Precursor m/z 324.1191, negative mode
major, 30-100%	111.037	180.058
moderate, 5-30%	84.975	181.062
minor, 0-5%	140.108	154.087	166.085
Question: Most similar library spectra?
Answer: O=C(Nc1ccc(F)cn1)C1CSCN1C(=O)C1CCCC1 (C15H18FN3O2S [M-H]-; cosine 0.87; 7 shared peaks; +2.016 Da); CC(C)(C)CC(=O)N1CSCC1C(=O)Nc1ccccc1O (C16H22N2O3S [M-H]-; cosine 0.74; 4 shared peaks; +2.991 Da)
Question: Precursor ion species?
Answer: [M-H]-
Question: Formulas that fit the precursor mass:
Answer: C17H24ClNOS (-1.0 ppm), C15H20FN3O2S (+1.1 ppm), C10H23N5O3S2 (+6.6 ppm), C12H22Cl2FN5 (+8.4 ppm); 45 CHNOPSFCl formulas within 10 ppm
Question: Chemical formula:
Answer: C15H20FN3O2S
Question: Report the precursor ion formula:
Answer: C15H19FN3O2S-
Question: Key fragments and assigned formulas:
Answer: 180.058 C8H7FN3O-; 166.085 C9H12NO2-; 154.087 C8H12NO2-; 140.108 C8H14NO-; 111.037 C5H4FN2-; 84.975 C3HOS-
Question: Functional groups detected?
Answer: amide; thioether; pyridine; aryl fluoride
Question: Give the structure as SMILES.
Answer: c1cc(NC(=O)C2CSCN2C(=O)CC(C)(C)C)ncc1F
Question: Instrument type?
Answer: Bruker timsTOF Pro 2
Question: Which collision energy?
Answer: 40 eV
Question: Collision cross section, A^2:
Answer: 176.1
